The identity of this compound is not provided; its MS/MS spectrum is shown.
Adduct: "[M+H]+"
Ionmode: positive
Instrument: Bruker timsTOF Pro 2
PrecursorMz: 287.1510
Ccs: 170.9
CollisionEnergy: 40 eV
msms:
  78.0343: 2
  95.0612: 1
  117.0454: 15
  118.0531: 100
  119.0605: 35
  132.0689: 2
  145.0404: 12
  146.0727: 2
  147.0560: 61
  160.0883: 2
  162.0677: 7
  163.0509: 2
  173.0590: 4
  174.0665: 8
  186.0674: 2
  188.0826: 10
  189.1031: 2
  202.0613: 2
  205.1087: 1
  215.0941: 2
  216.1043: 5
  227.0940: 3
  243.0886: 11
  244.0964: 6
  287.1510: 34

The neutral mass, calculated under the [M+H]+ assumption, is 287.1510 - 1.0073 = 286.1437 Da.
Formula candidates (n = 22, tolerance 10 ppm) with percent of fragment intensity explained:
C15H18N4O2 +2.6 ppm, 98%
C10H19ClN8 +5.6 ppm, 89%
C8H15FN10O +8.0 ppm, 85%
Since C15H18N4O2 explains more fragment intensity than any rival, it was chosen (+2.6 ppm, RDBE 9).
Interpreting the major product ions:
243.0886 C12H11N4O2+, loss of C3H8
188.0826 C10H10N3O+, loss of C5H9NO
147.0560 C8H7N2O+, loss of C7H12N2O
145.0404 C8H5N2O+, loss of C7H14N2O
119.0605 C7H7N2+, loss of C8H12N2O2
118.0531 C7H6N2+, loss of C8H13N2O2
117.0454 C7H5N2+, loss of C8H14N2O2
Explained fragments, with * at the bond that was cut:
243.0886 *C1C(=O)NCCN1C(=O)c1ccc2nccn2c1
188.0826 *CCN(*)C(=O)c1ccc2nccn2c1
147.0560 *C(=O)c1ccc2nccn2c1
145.0404 *C(=O)c1ccc2nccn2c1
Verdict: CCCC1C(=O)NCCN1C(=O)c1ccc2nccn2c1 (formula C15H18N4O2).
